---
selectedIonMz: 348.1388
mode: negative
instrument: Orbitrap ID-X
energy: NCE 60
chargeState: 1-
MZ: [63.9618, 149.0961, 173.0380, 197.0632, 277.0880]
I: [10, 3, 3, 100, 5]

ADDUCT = [M-H]-
FORMULA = C17H23N3O3S
SMILES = CC(C)(C)c1ccc(S(=O)(=O)Nc2cnn(C3CCOC3)c2)cc1
